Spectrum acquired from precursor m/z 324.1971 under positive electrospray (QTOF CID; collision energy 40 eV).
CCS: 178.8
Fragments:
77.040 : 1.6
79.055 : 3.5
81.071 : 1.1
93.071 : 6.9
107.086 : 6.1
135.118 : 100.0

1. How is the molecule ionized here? [M+H]+
2. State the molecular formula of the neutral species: C21H25NO2
3. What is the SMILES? C12CC3CC(C1)CC(NC(=O)CCc1cc4ccccc4o1)(C2)C3
